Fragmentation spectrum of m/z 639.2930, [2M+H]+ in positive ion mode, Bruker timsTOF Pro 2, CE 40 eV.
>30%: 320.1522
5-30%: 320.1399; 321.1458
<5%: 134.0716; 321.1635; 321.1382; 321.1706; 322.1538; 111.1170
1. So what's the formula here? C18H17N5O
2. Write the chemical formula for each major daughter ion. 320.1522 C18H18N5O+, 134.0716 C7H8N3+
3. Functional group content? amide; benzene ring; pyridine; indole; imidazole
4. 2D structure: CCn1ccc2cc(NC(=O)c3cnc4c(c3)ncn4C)ccc21
